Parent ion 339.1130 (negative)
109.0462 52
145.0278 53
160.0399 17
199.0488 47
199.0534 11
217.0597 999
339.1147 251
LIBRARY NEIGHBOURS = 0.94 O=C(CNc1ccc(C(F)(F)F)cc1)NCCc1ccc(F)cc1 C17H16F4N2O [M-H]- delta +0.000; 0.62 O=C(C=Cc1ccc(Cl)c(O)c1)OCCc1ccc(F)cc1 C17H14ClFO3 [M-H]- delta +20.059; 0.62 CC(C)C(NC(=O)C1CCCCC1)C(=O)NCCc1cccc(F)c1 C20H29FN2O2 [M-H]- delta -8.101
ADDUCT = [M-H]-
FORMULA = C17H16F4N2O
FRAGMENTS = 217.0597 C9H8F3N2O-, 199.0488 C9H6F3N2-, 109.0462 C7H6F-
SMILES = O=C(CNc1cccc(C(F)(F)F)c1)NCCc1ccc(F)cc1
INSTRUMENT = Bruker timsTOF Pro 2
COLLISION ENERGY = 20/40/60 eV combined
CCS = 181.4
